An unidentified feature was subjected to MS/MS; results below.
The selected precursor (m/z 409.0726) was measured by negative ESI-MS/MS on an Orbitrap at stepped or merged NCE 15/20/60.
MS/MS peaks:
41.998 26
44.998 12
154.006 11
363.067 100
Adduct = [M+HCOO]-
Neutral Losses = CH2O2 (formic acid from the adduct) to 363.067
Formula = C18H18Cl2N2O2
Rdbe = 10
Groups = amide, benzene ring, aryl chloride
Smiles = O=C(NCCCCNC(=O)c1cccc(Cl)c1)c1cccc(Cl)c1
